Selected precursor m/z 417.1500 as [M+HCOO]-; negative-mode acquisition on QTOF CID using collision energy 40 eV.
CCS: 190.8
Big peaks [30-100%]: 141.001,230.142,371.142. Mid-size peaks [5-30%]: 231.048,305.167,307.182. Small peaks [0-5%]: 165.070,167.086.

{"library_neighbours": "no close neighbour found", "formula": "C20H24N2O3S", "smiles": "CC1CC(NC(=O)c2cccc(CS(=O)(=O)c3ccccc3)c2)CCN1", "name": "3-[(benzenesulfonyl)methyl]-N-(2-methylpiperidin-4-yl)benzamide"}
